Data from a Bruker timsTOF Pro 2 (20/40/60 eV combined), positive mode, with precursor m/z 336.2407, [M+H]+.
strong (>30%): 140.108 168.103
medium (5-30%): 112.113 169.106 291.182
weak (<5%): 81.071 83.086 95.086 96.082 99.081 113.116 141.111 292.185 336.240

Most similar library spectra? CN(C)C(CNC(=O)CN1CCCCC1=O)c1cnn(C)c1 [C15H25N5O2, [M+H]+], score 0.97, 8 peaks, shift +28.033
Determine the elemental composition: C17H29N5O2
Main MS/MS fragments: 168.103 C9H14NO2+; 140.108 C8H14NO+; 112.113 C7H14N+
Identify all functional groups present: amide, lactam, tertiary amine, pyrazole
What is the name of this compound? N-[2-(dimethylamino)-2-(1-methyl-1H-pyrazol-4-yl)ethyl]-2-(2-oxoazocan-1-yl)acetamide
Report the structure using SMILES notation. CN(C)C(CNC(=O)CN1CCCCCCC1=O)c1cnn(C)c1
